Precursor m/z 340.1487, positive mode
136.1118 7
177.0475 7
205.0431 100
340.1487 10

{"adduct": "[M+H]+", "formula": "C19H21N3OS", "smiles": "Cc1cccc2[nH]c(SCC(=O)N(c3ccccc3)C(C)C)nc12", "instrument": "Orbitrap ID-X", "collision_energy": "30% (normalized)"}
